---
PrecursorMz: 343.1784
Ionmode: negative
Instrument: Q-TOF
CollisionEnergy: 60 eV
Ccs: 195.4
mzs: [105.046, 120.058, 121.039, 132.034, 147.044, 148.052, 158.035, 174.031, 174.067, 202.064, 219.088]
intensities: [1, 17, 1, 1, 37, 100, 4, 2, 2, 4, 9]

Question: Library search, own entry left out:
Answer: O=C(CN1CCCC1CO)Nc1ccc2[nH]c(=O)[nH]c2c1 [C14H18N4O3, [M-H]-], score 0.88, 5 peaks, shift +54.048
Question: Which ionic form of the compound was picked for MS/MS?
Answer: [M-H]-
Question: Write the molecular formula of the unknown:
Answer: C18H24N4O3
Question: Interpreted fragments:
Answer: 219.088 C10H11N4O2-; 202.064 C10H8N3O2-; 158.035 C8H4N3O-; 148.052 C7H6N3O-; 120.058 C6H6N3-
Question: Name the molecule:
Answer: 2-(2-cyclohexylacetamido)-N-(2-oxo-2,3-dihydro-1H-1,3-benzodiazol-5-yl)propanamide
Question: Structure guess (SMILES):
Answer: CC(NC(=O)CC1CCCCC1)C(=O)Nc1ccc2[nH]c(=O)[nH]c2c1
